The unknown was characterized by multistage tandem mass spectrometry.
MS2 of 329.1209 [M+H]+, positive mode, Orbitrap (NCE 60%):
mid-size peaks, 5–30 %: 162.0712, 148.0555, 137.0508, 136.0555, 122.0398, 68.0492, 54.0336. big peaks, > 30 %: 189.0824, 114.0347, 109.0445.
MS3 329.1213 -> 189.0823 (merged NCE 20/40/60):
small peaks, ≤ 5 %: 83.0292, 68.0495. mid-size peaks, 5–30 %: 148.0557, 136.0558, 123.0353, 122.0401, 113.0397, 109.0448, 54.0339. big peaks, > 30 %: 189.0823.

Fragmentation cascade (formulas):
C17H15F2N4O+ -(C6H5FN2O)-> C11H10FN2+
Q: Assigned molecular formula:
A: C17H14F2N4O
Q: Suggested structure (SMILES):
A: O=C(NCCc1ccn(-c2ccc(F)cc2)n1)c1ccc(F)cn1
